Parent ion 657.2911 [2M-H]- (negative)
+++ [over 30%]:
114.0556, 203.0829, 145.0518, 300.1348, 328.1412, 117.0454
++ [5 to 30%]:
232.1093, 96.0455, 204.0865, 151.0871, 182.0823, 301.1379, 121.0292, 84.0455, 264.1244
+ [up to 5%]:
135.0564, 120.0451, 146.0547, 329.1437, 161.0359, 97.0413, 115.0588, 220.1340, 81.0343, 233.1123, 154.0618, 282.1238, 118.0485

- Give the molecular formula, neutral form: C16H19N5O3
- What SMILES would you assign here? O=C(O)C1CCN(C(=O)CCCn2nnc(-c3ccccc3)n2)C1
- Instrument: Bruker timsTOF Pro 2
- Collision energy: 60 eV
- Collision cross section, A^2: 250.3
